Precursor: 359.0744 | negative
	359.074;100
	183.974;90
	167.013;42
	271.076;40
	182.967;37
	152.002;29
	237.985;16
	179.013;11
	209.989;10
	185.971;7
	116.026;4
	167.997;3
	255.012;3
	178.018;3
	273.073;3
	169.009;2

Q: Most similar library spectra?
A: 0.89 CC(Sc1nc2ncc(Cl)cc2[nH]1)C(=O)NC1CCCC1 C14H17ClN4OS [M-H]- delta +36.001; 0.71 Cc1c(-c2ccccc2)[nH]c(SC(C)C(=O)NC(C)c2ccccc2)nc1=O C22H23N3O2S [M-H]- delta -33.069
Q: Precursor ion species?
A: [M-H]-
Q: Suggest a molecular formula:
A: C17H17ClN4OS
Q: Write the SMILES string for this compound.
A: CC(Sc1nc2cc(Cl)cnc2[nH]1)C(=O)NCCc1ccccc1
Q: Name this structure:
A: 2-({6-chloro-3H-imidazo[4,5-b]pyridin-2-yl}sulfanyl)-N-(2-phenylethyl)propanamide
Q: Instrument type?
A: Bruker timsTOF Pro 2
Q: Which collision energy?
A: stepped 20/40/60 eV
Q: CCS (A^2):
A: 179.6
